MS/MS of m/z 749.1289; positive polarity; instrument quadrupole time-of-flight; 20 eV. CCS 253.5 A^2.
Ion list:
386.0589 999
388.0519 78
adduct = [2M+Na]+
formula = C16H14FN3O4S
rdbe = 11
